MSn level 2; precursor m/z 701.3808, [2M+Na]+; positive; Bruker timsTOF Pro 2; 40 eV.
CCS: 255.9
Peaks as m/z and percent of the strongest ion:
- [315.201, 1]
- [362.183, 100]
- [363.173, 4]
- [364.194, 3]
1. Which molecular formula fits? C20H25N3O2
2. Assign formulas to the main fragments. 362.183 C20H25N3NaO2+
